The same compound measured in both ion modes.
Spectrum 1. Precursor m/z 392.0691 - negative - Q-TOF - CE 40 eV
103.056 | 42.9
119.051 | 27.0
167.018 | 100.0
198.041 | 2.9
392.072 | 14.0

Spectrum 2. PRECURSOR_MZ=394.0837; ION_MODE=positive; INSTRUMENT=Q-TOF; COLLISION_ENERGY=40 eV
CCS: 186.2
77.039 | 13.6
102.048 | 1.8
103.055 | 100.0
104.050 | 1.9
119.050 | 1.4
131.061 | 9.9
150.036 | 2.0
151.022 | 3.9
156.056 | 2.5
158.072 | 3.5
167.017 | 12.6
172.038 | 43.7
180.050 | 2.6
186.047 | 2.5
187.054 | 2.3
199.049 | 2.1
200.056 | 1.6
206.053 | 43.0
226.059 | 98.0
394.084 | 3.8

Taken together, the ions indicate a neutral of 393.0764 from 392.0691 as [M-H]-; 393.0764 from 394.0837 as [M+H]+.
{"formula": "C18H14F3N3O2S", "fragments": "from the [M-H]- precursor, 167.018 C8H7O2S-", "smiles": "c1nn(-c2ccccc2)c(C(F)(F)F)c1NS(=O)(=O)c1ccc(C=C)cc1"}
